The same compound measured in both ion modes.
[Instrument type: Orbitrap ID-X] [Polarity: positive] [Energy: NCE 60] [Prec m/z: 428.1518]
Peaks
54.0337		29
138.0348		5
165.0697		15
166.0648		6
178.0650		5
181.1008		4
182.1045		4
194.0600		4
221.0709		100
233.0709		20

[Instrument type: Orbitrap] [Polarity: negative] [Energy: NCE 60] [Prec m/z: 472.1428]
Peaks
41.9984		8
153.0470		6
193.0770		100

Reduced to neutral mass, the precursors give 427.1445 from 428.1518 as [M+H]+, 427.1446 from 472.1428 as [M+HCOO]-.
Q: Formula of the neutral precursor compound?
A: C24H18FN5O2
Q: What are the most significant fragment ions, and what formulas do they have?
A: from the [M+HCOO]- precursor, 193.0770 C13H9N2-; 153.0470 C7H6FN2O-; 41.9984 CNO-
Q: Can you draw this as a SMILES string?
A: N#CCCn1cc(C(=O)Nc2ccc(F)c(C(N)=O)c2)c(-c2cccc3ccccc23)n1
